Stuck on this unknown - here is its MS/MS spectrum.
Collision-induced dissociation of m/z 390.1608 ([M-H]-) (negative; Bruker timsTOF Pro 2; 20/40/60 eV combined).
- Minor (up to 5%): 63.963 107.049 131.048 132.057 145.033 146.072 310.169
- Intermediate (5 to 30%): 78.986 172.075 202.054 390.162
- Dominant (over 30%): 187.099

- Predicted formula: C18H25N5O3S
- Which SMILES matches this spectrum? Cc1cc(C)n(-c2ccc(NC(=O)N3CCCCC3CS(C)(=O)=O)cn2)n1
